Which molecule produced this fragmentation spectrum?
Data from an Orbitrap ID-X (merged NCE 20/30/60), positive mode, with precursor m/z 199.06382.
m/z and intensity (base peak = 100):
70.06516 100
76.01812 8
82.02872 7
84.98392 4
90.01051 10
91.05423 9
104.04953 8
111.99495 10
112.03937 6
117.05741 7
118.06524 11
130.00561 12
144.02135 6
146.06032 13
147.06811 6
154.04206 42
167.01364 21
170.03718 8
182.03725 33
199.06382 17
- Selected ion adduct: [M+H]+
- Neutral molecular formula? C9H11ClN2O
- Connectivity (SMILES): Clc1ccc(OCC2CCN2)cn1
- Name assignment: Tebanicline
